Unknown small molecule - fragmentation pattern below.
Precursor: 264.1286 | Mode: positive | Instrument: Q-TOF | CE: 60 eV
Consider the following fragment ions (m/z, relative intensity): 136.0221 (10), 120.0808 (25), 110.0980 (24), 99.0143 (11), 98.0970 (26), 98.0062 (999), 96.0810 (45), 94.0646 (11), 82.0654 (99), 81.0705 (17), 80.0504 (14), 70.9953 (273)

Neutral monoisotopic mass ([M+H]+): 264.1286 - 1.0073 = 263.1213 Da
We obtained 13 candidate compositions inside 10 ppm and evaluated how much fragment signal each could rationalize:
C9H18FN5OS -1.1 ppm, 99%
C12H17N5S +3.3 ppm, 100%
C9H15F2N5O2 +7.4 ppm, 100%
C9H21N5S2 -9.6 ppm, 98%
Fragment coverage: C12H17N5S equals C9H15F2N5O2. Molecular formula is C12H17N5S (+3.3 ppm, RDBE 7).
Annotated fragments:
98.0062 C4H4NS+, loss of C8H14N4
96.0810 C6H10N+, loss of C6H8N4S
82.0654 C5H8N+, loss of C7H10N4S
These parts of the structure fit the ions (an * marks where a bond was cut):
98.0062 *Cc1cscn1
82.0654 *C1CCCCN1*
Structure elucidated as c1ncn(CC2CCCCN2Cc2cscn2)n1; its formula is C12H17N5S.
